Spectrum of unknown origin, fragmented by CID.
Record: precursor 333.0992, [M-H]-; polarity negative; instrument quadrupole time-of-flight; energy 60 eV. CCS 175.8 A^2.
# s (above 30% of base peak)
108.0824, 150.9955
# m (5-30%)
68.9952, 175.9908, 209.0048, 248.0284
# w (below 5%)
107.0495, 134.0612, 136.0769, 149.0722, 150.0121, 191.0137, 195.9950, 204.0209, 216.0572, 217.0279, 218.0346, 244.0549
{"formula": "C15H18ClF3N2O", "smiles": "O=C(CC1CCNCC1)NC(c1ccc(Cl)cc1)C(F)(F)F"}
